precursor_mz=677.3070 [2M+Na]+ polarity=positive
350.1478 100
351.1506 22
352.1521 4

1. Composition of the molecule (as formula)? C18H21N3O3
2. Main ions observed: 350.1478 C18H21N3NaO3+
3. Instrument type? Bruker timsTOF Pro 2
4. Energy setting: 40 eV
5. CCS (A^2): 255.7
